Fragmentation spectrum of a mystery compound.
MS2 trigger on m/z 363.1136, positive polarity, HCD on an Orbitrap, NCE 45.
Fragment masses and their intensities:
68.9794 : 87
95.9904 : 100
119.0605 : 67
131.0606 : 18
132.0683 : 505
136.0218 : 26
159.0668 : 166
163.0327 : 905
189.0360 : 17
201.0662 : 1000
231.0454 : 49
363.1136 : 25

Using [M+H]+, the arithmetic 363.1136 - 1.0073 gives 362.1063 Da for M.
5 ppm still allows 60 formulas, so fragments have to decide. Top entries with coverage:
C11H13F3N8O3 +0.1 ppm, 93%
C17H14N8S +0.3 ppm, 100%
C16H16ClFN6O +1.4 ppm, 93%
C14H15FN8OS -2.9 ppm, 100%
Rather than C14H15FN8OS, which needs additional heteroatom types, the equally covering C17H14N8S is selected (+0.3 ppm, RDBE 15).
Formulas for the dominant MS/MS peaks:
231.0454 C9H7N6S+, loss of C8H8N2
163.0327 C8H7N2S+, loss of C9H8N6
132.0683 C8H8N2+, loss of C9H7N6S
119.0605 C7H7N2+, loss of C10H8N6S
Fragmentation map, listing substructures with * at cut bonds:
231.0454 *Sc1nnc2ccc(-c3cnn(C)c3)nn12
163.0327 *Sc1ccc2nn(C)cc2c1
132.0683 *c1ccc2nn(C)cc2c1
119.0605 *c1ccc2nn(*)cc2c1
So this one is c-Met inhibitor 1, C17H14N8S, with SMILES Cn1cc(-c2ccc3nnc(Sc4ccc5nn(C)cc5c4)n3n2)cn1.
